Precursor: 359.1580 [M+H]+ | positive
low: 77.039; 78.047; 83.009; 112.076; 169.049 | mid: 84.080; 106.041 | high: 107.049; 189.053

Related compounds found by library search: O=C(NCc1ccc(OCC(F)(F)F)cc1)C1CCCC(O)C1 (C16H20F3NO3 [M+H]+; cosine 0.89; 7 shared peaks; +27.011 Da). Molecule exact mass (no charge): 358.1504. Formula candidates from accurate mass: C17H21F3N2O3 (+0.8 ppm), C12H19FN8O4 (-1.7 ppm), C15H26F3O4P (-3.8 ppm), C12H19F5N6O (-9.3 ppm); 72 CHNOPSFCl formulas within 10 ppm. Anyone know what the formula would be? C17H21F3N2O3. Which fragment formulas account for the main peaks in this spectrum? 189.053 C9H8F3O+, 107.049 C7H7O+, 106.041 C7H6O+, 84.080 C5H10N+, 78.047 C6H6+. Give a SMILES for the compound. C1CN(C(C)=O)CCC1C(=O)NCc1ccc(OCC(F)(F)F)cc1. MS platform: Bruker timsTOF Pro 2. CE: 60 eV. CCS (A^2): 173.5.
